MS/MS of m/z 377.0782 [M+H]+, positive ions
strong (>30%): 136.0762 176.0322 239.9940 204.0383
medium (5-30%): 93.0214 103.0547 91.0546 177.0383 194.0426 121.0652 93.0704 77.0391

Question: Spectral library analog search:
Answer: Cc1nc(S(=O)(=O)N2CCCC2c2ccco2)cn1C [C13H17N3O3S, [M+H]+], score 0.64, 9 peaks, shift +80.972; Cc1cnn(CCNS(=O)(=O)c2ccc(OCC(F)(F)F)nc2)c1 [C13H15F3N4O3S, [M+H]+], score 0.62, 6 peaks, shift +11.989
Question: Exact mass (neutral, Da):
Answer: 376.0705
Question: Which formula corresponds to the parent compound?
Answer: C15H15F3N2O4S
Question: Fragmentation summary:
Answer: 239.9940 C7H5F3NO3S+; 176.0322 C7H5F3NO+; 136.0762 C8H10NO+
Question: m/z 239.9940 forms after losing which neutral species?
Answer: C8H11NO
Question: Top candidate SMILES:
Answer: O=S(=O)(c1ccc(OCC(F)(F)F)nc1)N1CCCC1c1ccco1
Question: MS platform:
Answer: Bruker timsTOF Pro 2
Question: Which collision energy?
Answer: 40 eV
Question: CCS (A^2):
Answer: 177.0
